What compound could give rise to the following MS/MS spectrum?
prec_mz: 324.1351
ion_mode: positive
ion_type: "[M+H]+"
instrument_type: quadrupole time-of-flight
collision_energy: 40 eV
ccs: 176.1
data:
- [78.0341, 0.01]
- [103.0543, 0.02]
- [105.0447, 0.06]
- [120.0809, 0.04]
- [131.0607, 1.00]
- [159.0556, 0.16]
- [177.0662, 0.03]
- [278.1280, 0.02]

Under [M+H]+, neutral M equals 324.1351 - 1.0073 = 323.1278 Da.
formula_candidates=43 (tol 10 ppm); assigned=C18H17N3O3; error=+2.6 ppm; rdbe=12
Assigned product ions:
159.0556 C9H7N2O+, loss of C9H11NO2
131.0607 C8H7N2+, loss of C10H11NO3
120.0809 C8H10N+, loss of C10H8N2O3; phenylalanine immonium
Pieces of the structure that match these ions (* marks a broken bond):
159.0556 *C(=O)Cc1cn2ccccc2n1
131.0607 *Cc1cn2ccccc2n1
120.0809 *NC(*)Cc1ccccc1
The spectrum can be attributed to (2R)-2-(2-{imidazo[1,2-a]pyridin-2-yl}acetamido)-3-phenylpropanoic acid, C18H17N3O3, O=C(Cc1cn2ccccc2n1)NC(Cc1ccccc1)C(=O)O.
